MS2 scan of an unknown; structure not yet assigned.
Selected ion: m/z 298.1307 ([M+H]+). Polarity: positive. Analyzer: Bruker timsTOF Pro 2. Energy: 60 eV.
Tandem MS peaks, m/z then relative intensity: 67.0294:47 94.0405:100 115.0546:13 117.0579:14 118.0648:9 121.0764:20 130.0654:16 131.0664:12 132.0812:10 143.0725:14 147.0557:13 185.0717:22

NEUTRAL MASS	297.1226
FORMULA	C15H15N5O2
GROUPS	amide, lactam, aniline nitrogen, benzene ring
SMILES	Nc1nccnc1C(=O)Nc1ccc2c(c1)CCCC(=O)N2
NAME	3-amino-N-(2-oxo-2,3,4,5-tetrahydro-1H-1-benzazepin-7-yl)pyrazine-2-carboxamide
